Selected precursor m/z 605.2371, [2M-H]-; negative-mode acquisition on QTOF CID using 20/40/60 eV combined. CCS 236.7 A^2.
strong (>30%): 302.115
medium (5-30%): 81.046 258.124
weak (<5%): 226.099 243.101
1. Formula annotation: C15H17N3O4
2. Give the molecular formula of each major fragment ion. 302.115 C15H16N3O4-, 258.124 C14H16N3O2-, 81.046 C4H5N2-
3. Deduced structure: COc1cc(C(=O)O)ccc1CCNC(=O)c1ccnn1C
4. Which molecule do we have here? 3-methoxy-4-{2-[(1-methyl-1H-pyrazol-5-yl)formamido]ethyl}benzoic acid
